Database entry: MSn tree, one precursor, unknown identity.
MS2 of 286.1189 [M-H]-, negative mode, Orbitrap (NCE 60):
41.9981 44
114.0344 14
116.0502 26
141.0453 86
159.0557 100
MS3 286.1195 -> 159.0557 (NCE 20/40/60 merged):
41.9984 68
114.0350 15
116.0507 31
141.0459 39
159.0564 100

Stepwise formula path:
C15H16N3O3- -(C6H9NO2)-> C9H7N2O-
What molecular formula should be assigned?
C15H17N3O3
Output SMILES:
NC(=O)C1(O)CCN(C(=O)c2cccc3cc[nH]c23)CC1
